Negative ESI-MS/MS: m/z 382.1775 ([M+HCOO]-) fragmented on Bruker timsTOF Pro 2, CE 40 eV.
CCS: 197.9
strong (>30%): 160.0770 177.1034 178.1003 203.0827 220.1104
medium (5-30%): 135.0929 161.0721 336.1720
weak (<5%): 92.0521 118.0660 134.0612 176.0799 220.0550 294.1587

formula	C20H23N3O2
name	N-[3-(1-{[(2,3-dihydro-1H-inden-2-yl)carbamoyl]amino}ethyl)phenyl]acetamide
smiles	CC(=O)Nc1cccc(C(C)NC(=O)NC2Cc3ccccc3C2)c1
